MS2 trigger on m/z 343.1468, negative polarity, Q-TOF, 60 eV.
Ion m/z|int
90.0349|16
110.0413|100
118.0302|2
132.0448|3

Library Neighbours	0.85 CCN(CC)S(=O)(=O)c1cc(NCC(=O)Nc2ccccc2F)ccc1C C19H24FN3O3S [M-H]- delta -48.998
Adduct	[M-H]-
Candidate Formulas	C12H21FN8OS (-0.7 ppm), C19H21FN2O3 (+1.3 ppm), C11H20N8O5 (-4.6 ppm), C17H18F2N6 (-5.9 ppm), C14H24N4O4S (+6.5 ppm); 63 CHNOPSFCl formulas within 10 ppm
Formula	C19H21FN2O3
Rdbe	10
Groups	amide, benzene ring, aryl fluoride
Name	3-acetamido-3-(2-ethoxyphenyl)-N-(2-fluorophenyl)propanamide
Smiles	C(C(=O)Nc1ccccc1F)C(NC(C)=O)c1ccccc1OCC
